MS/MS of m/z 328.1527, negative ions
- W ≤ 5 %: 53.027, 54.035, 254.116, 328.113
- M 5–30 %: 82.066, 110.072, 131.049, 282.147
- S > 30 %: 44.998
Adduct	[M+HCOO]-
Formula	C14H17N7
Fragments	282.147 C14H16N7-; 254.116 C12H12N7-; 110.072 C5H8N3-
Smiles	CCn1nnc(C)c1CNc1cnn(-c2ccccc2)n1
Instrument	Orbitrap ID-X, MSn scans merged into one pseudo-MS2
Collision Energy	stepped or merged NCE 15/20/40/60
